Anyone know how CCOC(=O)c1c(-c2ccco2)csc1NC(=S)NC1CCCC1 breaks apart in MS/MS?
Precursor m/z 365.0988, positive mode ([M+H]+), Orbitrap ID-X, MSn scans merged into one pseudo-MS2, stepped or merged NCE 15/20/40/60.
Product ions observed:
44.979 6
53.039 2
59.990 5
65.039 20
68.979 3
69.070 5
77.039 3
92.049 19
93.033 2
103.042 3
109.011 20
110.990 2
120.044 31
136.022 45
137.006 7
164.016 45
192.011 100
205.973 2
238.053 14
250.994 8
